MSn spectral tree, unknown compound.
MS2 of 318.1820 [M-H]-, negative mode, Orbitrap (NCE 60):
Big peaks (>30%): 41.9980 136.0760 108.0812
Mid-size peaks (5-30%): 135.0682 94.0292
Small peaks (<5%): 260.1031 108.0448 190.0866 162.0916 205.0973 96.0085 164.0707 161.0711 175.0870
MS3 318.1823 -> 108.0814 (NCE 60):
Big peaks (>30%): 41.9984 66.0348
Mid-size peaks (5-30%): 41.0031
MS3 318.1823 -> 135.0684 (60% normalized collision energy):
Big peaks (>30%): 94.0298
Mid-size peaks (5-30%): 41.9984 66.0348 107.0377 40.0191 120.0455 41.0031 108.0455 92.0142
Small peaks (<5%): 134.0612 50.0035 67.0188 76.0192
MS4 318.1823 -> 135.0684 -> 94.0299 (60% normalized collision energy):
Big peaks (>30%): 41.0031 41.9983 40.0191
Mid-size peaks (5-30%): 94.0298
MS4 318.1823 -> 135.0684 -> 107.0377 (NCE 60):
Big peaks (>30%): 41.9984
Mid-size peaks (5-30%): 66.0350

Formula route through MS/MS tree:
C17H24N3O3- -(C10H14N2O3)-> C7H10N-
C17H24N3O3- -(C9H15N2O2)-> C8H9NO- -(C3H5)-> C5H4NO-
C17H24N3O3- -(C9H15N2O2)-> C8H9NO- -(C2H4)-> C6H5NO-
Empirical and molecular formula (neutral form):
C17H25N3O3
Tentative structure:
c1(C(=O)N2CCNC(=O)C2CC(C)C)cc(C(C)C)[nH]c(=O)c1
